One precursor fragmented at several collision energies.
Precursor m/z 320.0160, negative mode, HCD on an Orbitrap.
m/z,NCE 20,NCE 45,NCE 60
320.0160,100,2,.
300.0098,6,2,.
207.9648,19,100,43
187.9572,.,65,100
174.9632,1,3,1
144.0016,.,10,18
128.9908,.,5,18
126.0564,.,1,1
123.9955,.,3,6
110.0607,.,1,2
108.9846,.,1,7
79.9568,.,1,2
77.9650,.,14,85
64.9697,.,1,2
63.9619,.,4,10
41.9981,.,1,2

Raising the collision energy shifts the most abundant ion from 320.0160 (C12H12ClFNO4S-) to 187.9572 (C6H3ClNO2S-).
Question: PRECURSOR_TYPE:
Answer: [M-H]-
Question: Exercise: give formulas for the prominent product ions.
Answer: 207.9648 C6H4ClFNO2S-; 187.9572 C6H3ClNO2S-; 128.9908 C6H3ClF-; 77.9650 NO2S-; 63.9619 O2S-
Question: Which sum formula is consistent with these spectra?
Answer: C12H13ClFNO4S
Question: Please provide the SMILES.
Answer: O=C(O)C1CCC(NS(=O)(=O)c2ccc(Cl)cc2F)C1
